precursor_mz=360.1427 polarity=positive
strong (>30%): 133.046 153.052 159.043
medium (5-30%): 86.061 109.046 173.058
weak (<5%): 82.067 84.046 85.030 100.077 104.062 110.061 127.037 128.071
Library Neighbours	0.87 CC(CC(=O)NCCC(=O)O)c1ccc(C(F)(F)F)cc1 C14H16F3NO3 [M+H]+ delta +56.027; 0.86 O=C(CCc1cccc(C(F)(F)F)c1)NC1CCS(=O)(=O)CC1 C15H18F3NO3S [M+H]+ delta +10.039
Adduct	[M+H]+
Candidate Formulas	C15H23ClFN5S (+2.1 ppm), C12H26NO9P (+2.5 ppm), C17H20F3NO4 (+2.7 ppm), C17H23F2NO3S (-3.5 ppm), C16H26NO4PS (+9.5 ppm); 71 CHNOPSFCl formulas within 10 ppm
Formula	C17H20F3NO4
Fragments	173.058 C9H8F3+, 100.077 C5H10NO+, 86.061 C4H8NO+
Smiles	CC(CC(=O)N1CCOC(CC(=O)O)C1)c1ccc(C(F)(F)F)cc1
Instrument	Bruker timsTOF Pro 2
Collision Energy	60 eV
Ccs	179.9
